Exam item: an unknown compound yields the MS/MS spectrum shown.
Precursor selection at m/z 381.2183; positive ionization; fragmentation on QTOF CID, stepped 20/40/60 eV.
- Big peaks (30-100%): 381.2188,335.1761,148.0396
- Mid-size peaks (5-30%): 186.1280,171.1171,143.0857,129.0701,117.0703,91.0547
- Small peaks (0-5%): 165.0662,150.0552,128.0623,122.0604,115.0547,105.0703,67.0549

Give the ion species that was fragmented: [M+H]+. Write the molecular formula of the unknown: C23H28N2O3. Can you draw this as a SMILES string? c1(C)[nH]c(C(=O)OCC)c(C)c1C(=O)N1C2CCC1CC(c1ccccc1)C2.
